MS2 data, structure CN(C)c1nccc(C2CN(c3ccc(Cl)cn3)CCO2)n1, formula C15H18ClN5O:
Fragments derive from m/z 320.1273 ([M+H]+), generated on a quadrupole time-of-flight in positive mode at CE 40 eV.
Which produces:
191.037 3
183.033 4
166.098 31
155.038 100
153.022 5
148.088 4
138.103 3
129.023 3
128.027 5
124.088 8
119.061 6
111.995 11
